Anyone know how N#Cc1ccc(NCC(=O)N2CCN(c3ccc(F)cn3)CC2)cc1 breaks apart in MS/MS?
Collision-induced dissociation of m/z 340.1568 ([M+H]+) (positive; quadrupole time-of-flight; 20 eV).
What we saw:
182.109; 100 = C9H13FN3+
340.157; 82 = C18H19FN5O+
131.061; 57 = C8H7N2+
139.067; 9 = C7H8FN2+
194.110; 4 = C10H13FN3+
